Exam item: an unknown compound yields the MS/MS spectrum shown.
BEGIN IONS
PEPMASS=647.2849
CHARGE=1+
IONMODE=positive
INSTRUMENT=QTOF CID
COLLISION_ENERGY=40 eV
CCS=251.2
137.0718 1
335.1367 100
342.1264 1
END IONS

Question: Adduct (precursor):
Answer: [2M+Na]+
Question: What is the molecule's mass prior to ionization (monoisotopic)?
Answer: 312.1474
Question: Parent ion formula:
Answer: C36H40N4NaO6+
Question: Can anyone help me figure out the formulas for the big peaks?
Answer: 335.1367 C18H20N2NaO3+
Question: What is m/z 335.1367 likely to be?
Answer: C18H20N2NaO3+
Question: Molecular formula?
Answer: C18H20N2O3
Question: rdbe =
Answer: 10
Question: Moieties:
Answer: amide; imide; benzene ring
Question: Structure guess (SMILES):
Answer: C1CCCC(N(C(=O)c2cccc3c2C(=O)NC3=O)C2CC2)C1
